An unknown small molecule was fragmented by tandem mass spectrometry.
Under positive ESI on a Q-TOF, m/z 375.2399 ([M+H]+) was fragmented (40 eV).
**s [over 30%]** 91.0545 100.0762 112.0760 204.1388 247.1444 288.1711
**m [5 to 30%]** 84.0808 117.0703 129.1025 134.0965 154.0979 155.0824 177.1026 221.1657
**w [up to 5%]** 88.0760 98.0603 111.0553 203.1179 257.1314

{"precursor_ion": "C20H31N4O3+", "diagnostic_ions": "100.0762 = methylene-morpholinium, 91.0545 = benzyl/tropylium", "formula": "C20H30N4O3", "groups": "lactam, tertiary amine, urea, benzene ring, morpholine", "smiles": "CN1CC(NC(=O)NC(Cc2ccccc2)CN2CCOCC2)CCC1=O"}
